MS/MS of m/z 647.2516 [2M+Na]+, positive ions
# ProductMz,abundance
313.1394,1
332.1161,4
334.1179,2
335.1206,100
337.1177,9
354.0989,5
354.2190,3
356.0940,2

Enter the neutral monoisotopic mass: 312.1308
Composition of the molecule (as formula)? C15H21FN2O2S
Instrument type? Bruker timsTOF Pro 2
Collision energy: 20 eV
CCS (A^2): 243.8
